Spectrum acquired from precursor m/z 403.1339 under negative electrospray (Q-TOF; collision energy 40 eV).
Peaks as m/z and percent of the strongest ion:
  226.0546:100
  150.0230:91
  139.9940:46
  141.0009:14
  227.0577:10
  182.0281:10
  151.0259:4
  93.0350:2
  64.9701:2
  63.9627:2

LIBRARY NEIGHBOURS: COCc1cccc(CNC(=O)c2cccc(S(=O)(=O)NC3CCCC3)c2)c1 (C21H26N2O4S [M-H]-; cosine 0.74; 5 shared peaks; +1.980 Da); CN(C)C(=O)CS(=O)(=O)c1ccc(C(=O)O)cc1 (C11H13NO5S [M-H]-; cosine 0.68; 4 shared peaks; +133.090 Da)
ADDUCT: [M-H]-
CANDIDATE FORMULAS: C20H24N2O5S (+1.4 ppm), C15H22ClF5N4O (+2.3 ppm), C17H34Cl2O2S2 (+8.5 ppm); 158 CHNOPSFCl formulas within 10 ppm
FORMULA: C20H24N2O5S
SMILES: COc1ccc(S(=O)(=O)N2CCOCC2)cc1C(=O)Nc1cc(C)cc(C)c1
